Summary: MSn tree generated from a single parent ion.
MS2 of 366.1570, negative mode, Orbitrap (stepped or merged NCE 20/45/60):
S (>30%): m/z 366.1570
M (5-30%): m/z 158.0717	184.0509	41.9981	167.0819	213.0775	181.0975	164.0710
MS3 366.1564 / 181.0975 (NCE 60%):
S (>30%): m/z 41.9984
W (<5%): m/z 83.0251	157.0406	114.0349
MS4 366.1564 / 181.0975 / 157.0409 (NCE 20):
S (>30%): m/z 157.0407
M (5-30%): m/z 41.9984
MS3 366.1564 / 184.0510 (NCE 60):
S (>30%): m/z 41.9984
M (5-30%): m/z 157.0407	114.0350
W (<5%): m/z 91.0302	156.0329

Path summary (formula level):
C19H20N5O3-, minus C10H7N3O gives C9H13N2O2-, minus H8O gives C9H5N2O-
C19H20N5O3-, minus C9H14N2O2 gives C10H6N3O-
How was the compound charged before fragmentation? [M-H]-
MolecularFormula: C19H21N5O3
Translate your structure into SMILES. O=C(CN1C(=O)NC2(CCCCC2)C1=O)Nc1cccc(-c2cn[nH]c2)c1
